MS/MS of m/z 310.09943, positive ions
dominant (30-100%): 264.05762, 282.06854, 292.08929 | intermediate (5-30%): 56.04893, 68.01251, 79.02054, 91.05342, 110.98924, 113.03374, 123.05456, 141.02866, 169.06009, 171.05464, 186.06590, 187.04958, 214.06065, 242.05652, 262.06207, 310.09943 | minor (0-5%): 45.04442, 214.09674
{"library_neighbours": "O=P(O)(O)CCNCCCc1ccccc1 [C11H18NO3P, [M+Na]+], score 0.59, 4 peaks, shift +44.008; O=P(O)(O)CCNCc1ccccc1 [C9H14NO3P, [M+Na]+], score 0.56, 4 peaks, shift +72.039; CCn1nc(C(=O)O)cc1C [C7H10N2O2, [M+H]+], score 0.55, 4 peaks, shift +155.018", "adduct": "[M+H]+", "candidate_formulas": "C12H15F4N3S (-0.4 ppm), C14H13F2N3O3 (-1.1 ppm), C11H20ClN3O3S (+2.5 ppm), C10H20N3O4PS (+3.0 ppm), C9H16FN5O4S (+4.7 ppm); 25 CHNOPSFCl formulas within 5 ppm", "formula": "C14H13F2N3O3", "precursor_ion": "C14H14F2N3O3+", "fragments": "292.08929 C14H12F2N3O2+; 282.06854 C12H10F2N3O3+; 264.05762 C12H8F2N3O2+; 262.06207 C12H9FN3O3+; 214.06065 C11H8N3O2+", "smiles": "CCOc1cc(C(=O)Nc2cccc(OC(F)F)c2)ncn1", "name": "N-[3-(difluoromethoxy)phenyl]-6-ethoxypyrimidine-4-carboxamide", "instrument": "Orbitrap ID-X", "collision_energy": "30% (normalized)"}
